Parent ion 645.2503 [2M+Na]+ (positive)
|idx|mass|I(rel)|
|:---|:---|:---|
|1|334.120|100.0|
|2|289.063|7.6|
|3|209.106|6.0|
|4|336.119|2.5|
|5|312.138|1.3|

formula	C14H21N3O3S
instrument	Bruker timsTOF Pro 2
collision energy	40 eV
ccs	241.7
